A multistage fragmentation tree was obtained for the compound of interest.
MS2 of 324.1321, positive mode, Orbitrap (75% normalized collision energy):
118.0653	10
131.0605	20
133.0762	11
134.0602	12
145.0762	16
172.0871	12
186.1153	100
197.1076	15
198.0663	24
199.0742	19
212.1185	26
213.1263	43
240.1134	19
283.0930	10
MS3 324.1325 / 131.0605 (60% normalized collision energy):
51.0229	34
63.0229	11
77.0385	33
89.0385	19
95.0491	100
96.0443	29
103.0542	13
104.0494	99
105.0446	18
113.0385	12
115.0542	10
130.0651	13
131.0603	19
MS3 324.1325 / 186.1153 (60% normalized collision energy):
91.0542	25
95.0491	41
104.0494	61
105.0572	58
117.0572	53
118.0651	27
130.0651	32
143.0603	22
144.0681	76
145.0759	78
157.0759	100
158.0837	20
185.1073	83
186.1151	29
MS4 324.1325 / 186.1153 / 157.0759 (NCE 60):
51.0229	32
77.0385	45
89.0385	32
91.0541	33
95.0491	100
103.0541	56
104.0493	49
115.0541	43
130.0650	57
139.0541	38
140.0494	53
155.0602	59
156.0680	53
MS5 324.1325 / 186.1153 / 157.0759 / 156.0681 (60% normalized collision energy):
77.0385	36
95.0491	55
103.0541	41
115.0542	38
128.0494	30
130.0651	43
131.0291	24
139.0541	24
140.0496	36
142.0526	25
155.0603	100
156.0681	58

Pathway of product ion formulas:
C16H17F3N3O+, minus C4H3F3NO gives C12H14N2+, minus C2H5 gives C10H9N2+, minus H gives C10H8N2+
Q: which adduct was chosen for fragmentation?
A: [M+H]+
Q: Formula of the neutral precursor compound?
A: C16H16F3N3O
Q: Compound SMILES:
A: O=C(CC(F)(F)F)Nc1cccc(-c2cn3c(n2)CCCC3)c1
